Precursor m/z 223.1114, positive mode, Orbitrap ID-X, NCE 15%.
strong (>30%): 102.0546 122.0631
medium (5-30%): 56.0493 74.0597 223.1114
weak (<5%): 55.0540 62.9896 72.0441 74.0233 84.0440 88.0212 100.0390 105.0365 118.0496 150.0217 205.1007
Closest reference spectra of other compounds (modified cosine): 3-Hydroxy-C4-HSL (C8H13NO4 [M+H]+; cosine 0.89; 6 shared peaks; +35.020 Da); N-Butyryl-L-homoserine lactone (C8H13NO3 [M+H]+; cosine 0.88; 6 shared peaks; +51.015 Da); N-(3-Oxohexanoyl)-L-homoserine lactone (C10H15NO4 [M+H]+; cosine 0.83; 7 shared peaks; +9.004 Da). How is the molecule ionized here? [M+H]+. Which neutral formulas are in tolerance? C8H18N2O3S (+1.4 ppm), C16H14O (-1.5 ppm), C11H14F4 (+4.3 ppm); 5 CHNOPSFCl formulas within 5 ppm. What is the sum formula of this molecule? C8H18N2O3S. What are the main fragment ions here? 122.0631 C4H12NOS+, 102.0546 C4H8NO2+, 56.0493 C3H6N+. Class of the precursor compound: Amino acids, peptides, and analogues. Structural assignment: CCCCS(=N)(=O)CCC(N)C(=O)O.
